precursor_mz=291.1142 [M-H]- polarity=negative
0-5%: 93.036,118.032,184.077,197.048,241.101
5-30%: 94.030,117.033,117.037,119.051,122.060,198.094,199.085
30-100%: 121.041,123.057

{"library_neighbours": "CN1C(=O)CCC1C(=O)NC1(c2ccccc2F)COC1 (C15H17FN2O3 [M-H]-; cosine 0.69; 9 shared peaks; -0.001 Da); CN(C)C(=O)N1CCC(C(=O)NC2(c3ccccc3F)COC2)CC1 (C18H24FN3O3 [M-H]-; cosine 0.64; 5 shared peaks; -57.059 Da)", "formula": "C15H17FN2O3", "fragments": "197.048 C12H7NO2-, 184.077 C12H10NO-, 123.057 C6H7N2O-, 122.060 C7H8NO-, 121.041 C6H5N2O-, 119.051 C8H7O-, 117.033 C8H5O-, 94.030 C5H4NO-", "rdbe": "8", "groups": "amide; lactam; benzene ring; aryl fluoride", "smiles": "O=C1CC(C(=O)NC2(c3ccccc3F)COC2)CCN1", "instrument": "Bruker timsTOF Pro 2", "collision_energy": "40 eV", "ccs": "166.6"}
